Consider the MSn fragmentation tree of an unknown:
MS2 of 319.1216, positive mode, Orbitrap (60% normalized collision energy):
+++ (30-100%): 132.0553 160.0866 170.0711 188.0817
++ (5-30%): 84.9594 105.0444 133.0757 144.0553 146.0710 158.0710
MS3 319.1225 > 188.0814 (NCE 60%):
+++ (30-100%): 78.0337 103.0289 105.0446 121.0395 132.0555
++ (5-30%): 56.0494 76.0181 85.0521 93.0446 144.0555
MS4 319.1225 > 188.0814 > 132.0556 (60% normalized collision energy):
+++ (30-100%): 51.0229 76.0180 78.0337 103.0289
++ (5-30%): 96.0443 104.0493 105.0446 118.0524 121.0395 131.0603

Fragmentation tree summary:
C15H19N4O2S+ -(C5H9NOS)-> C10H10N3O+ -(C3H4O)-> C7H6N3+
ADDUCT	[M+H]+
FORMULA	C15H18N4O2S
SMILES	N#Cc1cccnc1N1CCOC(C(=O)N2CCSCC2)C1
